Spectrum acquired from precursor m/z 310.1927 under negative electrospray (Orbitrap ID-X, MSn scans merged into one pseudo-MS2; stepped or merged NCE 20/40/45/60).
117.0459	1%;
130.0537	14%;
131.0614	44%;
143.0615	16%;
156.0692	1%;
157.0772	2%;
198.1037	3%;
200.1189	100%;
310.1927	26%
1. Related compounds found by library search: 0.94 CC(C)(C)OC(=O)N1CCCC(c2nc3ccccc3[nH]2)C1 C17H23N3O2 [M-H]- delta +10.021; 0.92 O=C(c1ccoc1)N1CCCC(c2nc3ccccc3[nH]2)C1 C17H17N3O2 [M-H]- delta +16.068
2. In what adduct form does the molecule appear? [M-H]-
3. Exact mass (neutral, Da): 311.1998
4. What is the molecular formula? C19H25N3O
5. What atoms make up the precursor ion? C19H24N3O-
6. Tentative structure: O=C(C1CCCCC1)N1CCCC(c2nc3ccccc3[nH]2)C1
